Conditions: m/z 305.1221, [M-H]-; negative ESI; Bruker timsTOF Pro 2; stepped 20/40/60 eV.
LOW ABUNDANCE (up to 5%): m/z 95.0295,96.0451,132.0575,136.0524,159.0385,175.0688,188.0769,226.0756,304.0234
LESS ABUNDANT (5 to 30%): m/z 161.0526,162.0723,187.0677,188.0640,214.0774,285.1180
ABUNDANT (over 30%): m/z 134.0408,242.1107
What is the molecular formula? C15H16F2N4O. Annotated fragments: 285.1180 C15H14FN4O-, 214.0774 C12H9FN3-, 187.0677 C11H8FN2-, 161.0526 C9H6FN2-, 136.0524 C6H6N3O-, 96.0451 C5H6NO-, 95.0295 C6H4F-. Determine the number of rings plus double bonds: 9. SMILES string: O=C(N)C1CC(F)CN1Cc1ccnn1-c1ccc(F)cc1.
